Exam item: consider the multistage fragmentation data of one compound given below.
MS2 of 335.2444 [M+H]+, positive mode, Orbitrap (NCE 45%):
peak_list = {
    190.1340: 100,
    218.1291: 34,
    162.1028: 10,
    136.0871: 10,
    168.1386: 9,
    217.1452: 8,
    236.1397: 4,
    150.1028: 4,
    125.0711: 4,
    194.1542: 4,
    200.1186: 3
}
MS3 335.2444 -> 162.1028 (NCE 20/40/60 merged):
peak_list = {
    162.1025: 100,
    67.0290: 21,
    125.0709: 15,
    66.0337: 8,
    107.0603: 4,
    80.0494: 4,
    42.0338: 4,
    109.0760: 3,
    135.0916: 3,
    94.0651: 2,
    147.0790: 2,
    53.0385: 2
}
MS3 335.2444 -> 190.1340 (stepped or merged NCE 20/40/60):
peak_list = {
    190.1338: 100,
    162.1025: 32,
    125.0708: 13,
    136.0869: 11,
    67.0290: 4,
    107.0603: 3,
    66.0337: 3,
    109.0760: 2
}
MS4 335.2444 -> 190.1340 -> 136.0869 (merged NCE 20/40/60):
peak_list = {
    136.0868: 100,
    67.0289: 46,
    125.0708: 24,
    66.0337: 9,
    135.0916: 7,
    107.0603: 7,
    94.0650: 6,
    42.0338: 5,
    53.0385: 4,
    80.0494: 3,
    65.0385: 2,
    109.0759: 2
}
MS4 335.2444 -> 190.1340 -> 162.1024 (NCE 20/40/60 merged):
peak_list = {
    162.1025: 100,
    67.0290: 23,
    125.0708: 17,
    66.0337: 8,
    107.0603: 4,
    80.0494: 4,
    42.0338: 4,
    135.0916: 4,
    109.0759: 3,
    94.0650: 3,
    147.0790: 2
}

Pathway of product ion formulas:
C18H31N4O2+ -(C9H19NO2)-> C9H12N3+
C18H31N4O2+ -(C7H15NO2)-> C11H16N3+ -(C4H6)-> C7H10N3+
C18H31N4O2+ -(C7H15NO2)-> C11H16N3+ -(C2H4)-> C9H12N3+
1. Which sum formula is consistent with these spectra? C18H30N4O2
2. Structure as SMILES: CCC(C)C(CO)NC(=O)C1CCCN(c2nc(C)cc(C)n2)C1
